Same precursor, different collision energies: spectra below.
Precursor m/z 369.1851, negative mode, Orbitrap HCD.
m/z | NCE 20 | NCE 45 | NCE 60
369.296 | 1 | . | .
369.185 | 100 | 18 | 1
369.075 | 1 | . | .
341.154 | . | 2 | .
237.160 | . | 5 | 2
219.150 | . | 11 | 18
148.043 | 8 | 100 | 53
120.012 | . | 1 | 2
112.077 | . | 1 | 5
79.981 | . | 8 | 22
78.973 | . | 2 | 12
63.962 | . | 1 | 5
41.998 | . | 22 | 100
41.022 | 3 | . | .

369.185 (C18H29N2O4S-) is most intense at low collision energy but is overtaken by 41.998 (CNO-) at high collision energy.
Precursor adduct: [M-H]-
Formula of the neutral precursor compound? C18H30N2O4S
Translate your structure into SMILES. O=C(NC1CCC(C(=O)NS(=O)(=O)CC2CCC2)CC1)C1CCCC1
